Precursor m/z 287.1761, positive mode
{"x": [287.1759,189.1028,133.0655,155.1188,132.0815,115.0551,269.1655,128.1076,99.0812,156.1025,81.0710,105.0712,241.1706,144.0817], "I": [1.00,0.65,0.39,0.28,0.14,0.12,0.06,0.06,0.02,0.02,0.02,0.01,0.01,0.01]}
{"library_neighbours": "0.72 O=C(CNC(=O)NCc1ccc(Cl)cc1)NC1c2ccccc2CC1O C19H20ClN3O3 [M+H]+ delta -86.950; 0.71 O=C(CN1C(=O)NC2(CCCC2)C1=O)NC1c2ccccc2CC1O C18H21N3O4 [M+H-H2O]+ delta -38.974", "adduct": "[M+H-H2O]+", "neutral_mass": "304.1787", "formula": "C17H24N2O3", "fragments": "269.1655 C17H21N2O+, 189.1028 C11H13N2O+, 155.1188 C8H15N2O+, 133.0655 C9H9O+, 132.0815 C9H10N+, 128.1076 C7H14NO+, 115.0551 C9H7+", "smiles": "CC(C)CCC(=O)NCC(=O)NC1c2ccccc2CC1O", "instrument": "Bruker timsTOF Pro 2", "collision_energy": "20 eV", "ccs": "171.1"}
